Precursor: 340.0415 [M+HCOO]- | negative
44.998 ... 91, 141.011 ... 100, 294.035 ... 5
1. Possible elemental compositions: C20H6FNO (-0.2 ppm), C14H14ClNO2S (-0.3 ppm), C9H14ClF4NOS (+4.1 ppm), C8H9F3N5O2P (-4.4 ppm); 32 CHNOPSFCl formulas within 5 ppm
2. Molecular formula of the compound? C14H14ClNO2S
3. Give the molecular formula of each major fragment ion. 294.035 C14H13ClNO2S-; 141.011 C7H6ClO-
4. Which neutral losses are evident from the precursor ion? CH2O2 (formic acid from the adduct) to 294.035
5. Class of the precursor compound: Organoheterocyclic compounds > Thiophenes > Thiophene carboxylic acids and derivatives
6. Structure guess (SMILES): Cc1cc(Cl)ccc1OCCNC(=O)c1cccs1
7. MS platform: Orbitrap ID-X
8. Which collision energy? NCE 15
